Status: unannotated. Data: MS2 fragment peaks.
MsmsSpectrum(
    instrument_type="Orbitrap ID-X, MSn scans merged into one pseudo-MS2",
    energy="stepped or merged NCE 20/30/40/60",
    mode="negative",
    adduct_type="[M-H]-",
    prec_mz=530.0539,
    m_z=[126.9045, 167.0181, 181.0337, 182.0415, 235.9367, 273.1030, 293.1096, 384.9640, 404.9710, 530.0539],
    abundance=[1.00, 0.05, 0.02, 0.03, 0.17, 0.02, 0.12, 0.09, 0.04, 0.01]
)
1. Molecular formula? C21H21F3IN3O2
2. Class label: Benzene and substituted derivatives / Benzoic acids and derivatives
3. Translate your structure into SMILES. O=C(c1ccc(F)c(F)c1Nc1ccc(I)cc1F)N1CC(O)(C2CCCCN2)C1
4. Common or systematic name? Cobimetinib
